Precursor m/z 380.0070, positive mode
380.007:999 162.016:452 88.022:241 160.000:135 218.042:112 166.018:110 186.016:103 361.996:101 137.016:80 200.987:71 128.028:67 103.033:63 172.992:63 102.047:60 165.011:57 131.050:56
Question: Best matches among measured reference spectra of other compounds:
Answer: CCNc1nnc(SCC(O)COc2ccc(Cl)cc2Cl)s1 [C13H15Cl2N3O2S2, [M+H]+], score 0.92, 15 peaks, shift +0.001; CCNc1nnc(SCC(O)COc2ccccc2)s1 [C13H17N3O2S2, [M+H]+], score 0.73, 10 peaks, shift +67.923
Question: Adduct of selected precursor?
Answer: [M+H]+
Question: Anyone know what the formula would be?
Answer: C13H15Cl2N3O2S2
Question: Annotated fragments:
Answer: 218.042 C7H12N3OS2+, 162.016 C4H8N3S2+, 160.000 C4H6N3S2+
Question: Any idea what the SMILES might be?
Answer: C(Sc1nnc(NCC)s1)C(O)COc1cc(Cl)ccc1Cl
Question: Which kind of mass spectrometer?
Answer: Bruker timsTOF Pro 2
Question: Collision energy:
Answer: 20/40/60 eV combined
Question: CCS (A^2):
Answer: 188.6
